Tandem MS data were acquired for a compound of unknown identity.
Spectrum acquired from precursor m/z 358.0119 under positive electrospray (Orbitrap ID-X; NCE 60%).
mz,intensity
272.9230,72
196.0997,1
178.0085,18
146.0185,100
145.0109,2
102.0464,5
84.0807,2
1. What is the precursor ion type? [M+H]+
2. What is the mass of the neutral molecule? 357.0048
3. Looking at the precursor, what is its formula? C14H17INS+
4. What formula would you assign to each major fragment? 272.9230 C9H6IS+, 146.0185 C9H6S+
5. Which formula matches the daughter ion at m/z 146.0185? C9H6S+
6. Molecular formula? C14H16INS
7. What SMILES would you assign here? Ic1ccc2scc(CN3CCCCC3)c2c1
